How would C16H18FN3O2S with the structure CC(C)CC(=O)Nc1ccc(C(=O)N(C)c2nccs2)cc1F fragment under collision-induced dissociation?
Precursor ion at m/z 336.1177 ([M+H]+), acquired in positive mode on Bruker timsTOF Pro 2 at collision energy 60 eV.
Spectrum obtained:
mz 83.029, int 8 | mz 90.034, int 21, annotation C6H4N+
mz 110.040, int 60, annotation C6H5FN+ | mz 138.035, int 100, annotation C7H5FNO+
CCS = 185.6
